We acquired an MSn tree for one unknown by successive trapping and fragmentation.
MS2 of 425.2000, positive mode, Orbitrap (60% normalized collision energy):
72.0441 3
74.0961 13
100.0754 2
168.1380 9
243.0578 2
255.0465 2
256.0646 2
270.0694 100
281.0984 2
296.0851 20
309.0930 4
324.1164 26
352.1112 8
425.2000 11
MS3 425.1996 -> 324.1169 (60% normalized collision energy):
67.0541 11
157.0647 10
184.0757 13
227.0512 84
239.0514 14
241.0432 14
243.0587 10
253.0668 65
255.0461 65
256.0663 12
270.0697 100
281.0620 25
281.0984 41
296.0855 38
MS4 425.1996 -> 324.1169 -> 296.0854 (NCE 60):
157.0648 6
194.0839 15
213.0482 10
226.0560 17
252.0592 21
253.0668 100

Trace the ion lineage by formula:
C23H29N4O2S+ -(C5H11NO)-> C18H18N3OS+ -(C2H4)-> C16H14N3OS+
{"adduct": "[M+H]+", "formula": "C23H28N4O2S", "smiles": "c1(-c2ccc3nc(N4CCC(C(=O)N(CC)CC)CC4)sc3n2)cccc(OC)c1", "name": "N,N-DIETHYL-1-[5-(3-METHOXYPHENYL)-[1,3]THIAZOLO[5,4-B]PYRIDIN-2-YL]PIPERIDINE-4-CARBOXAMIDE"}
